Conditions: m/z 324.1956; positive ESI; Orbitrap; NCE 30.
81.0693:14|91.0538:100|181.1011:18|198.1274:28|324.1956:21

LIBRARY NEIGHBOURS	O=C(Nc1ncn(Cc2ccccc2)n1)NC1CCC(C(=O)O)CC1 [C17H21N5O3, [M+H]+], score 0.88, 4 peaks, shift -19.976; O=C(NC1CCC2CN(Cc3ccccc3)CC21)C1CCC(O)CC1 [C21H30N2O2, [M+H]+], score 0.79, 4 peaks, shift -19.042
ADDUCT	[M+H]+
FORMULA	C21H25NO2
SMILES	O=C(O)C1CCC(N(Cc2ccccc2)Cc2ccccc2)CC1
